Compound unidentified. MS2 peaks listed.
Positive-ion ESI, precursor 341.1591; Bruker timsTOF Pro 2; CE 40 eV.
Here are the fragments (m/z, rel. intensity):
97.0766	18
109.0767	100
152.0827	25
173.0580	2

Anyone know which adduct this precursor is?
[M+H]+
Monoisotopic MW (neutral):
340.1511
What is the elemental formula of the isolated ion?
C16H20F3N4O+
Fragment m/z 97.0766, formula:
C5H9N2+
Empirical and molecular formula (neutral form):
C16H19F3N4O
Degrees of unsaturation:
8
What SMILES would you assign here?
Cc1c(CNC(=O)NC(C)c2cccc(C(F)(F)F)c2)cnn1C
